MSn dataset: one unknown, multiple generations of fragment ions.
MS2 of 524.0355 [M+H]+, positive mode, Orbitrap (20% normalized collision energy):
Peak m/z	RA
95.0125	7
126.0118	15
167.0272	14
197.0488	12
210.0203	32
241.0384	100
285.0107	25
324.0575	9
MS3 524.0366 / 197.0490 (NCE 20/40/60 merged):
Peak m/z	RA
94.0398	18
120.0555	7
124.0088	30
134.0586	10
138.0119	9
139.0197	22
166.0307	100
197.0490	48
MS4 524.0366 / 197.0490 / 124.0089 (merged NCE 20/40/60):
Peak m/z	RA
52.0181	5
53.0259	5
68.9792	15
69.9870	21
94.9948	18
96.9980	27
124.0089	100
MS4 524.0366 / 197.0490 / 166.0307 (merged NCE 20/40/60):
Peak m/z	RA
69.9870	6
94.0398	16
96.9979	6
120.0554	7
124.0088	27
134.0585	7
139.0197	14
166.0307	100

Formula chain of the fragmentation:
C19H18N5O7S3+, minus C12H9NO6S2 gives C7H9N4OS+, minus C2H5N2O gives C5H4N2S+
C19H18N5O7S3+, minus C12H9NO6S2 gives C7H9N4OS+, minus CH3O gives C6H6N4S+
{"formula": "C19H17N5O7S3", "smiles": "CON=C(C(=O)NC1C(=O)N2C(C(=O)O)=C(CSC(=O)c3ccco3)CSC12)c1csc(N)n1", "name": "Ceftiofur"}
